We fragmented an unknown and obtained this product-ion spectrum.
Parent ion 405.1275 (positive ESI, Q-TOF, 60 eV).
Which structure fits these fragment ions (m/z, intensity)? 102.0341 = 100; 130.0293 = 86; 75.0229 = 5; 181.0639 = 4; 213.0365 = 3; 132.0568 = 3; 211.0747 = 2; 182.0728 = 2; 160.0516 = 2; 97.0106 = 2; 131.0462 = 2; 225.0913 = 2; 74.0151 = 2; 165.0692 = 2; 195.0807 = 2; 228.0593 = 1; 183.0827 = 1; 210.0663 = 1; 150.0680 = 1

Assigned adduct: [M+H]+. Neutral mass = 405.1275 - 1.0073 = 404.1202 Da.
Formula: C23H20N2O3S, +1.9 ppm, RDBE 15 (one of 189 candidates at 10 ppm).
Assigned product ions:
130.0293 C8H4NO+, loss of C15H17NO2S
102.0341 C7H4N+, loss of C16H17NO3S
75.0229 C6H3+, loss of C17H18N2O3S
Pieces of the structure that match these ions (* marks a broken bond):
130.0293 *C(=O)c1ccc(C#N)cc1
102.0341 *c1ccc(C#N)cc1
75.0229 *c1ccc(*)cc1
The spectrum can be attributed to 4-[6,7-dimethoxy-1-(thiophen-2-yl)-1,2,3,4-tetrahydroisoquinoline-2-carbonyl]benzonitrile, C23H20N2O3S, COc1cc2c(cc1OC)C(c1cccs1)N(C(=O)c1ccc(C#N)cc1)CC2.
